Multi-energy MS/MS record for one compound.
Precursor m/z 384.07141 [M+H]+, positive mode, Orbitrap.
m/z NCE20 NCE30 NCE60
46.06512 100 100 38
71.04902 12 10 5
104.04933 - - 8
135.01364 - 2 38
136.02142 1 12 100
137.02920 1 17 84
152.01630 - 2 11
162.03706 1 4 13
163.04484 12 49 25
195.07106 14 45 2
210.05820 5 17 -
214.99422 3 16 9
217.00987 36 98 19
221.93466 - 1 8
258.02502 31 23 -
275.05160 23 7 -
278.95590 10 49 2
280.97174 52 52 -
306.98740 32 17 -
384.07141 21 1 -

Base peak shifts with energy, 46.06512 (C2H8N+) first, then 136.02142 (C7H6NS+) at the top of the ramp.
Peak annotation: 306.98740 C9H11N2O4S3+; 280.97174 C7H9N2O4S3+; 278.95590 C7H7N2O4S3+; 275.05160 C10H15N2O3S2+; 258.02502 C10H12NO3S2+; 217.00987 C7H9N2O2S2+; 214.99422 C7H7N2O2S2+; 137.02920 C7H7NS+. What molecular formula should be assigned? C12H21N3O5S3. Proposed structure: CCNC1CN(CCCOC)S(=O)(=O)c2sc(S(N)(=O)=O)cc21. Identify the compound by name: Brinzolamide.
